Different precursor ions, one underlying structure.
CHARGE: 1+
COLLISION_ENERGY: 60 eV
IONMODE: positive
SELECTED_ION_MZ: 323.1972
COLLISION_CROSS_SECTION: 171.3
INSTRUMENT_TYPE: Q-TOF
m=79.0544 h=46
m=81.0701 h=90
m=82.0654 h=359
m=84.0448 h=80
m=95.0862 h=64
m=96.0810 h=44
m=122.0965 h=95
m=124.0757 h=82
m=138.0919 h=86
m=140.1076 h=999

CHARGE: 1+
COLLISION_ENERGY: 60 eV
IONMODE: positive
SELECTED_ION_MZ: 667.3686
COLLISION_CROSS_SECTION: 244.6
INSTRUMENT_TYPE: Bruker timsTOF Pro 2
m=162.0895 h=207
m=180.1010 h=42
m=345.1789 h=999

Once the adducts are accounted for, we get 322.1899 from 323.1972 as [M+H]+; 322.1897 from 667.3686 as [2M+Na]+.
{"formula": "C17H26N2O4", "fragments": "from the [2M+Na]+ precursor, 345.1789 C17H26N2NaO4+, 180.1010 C10H14NO2+, 162.0895 C8H13NNaO+", "smiles": "N1(C(=O)CC(C)c2c(C)noc2C)CCCCC1CCC(=O)O"}
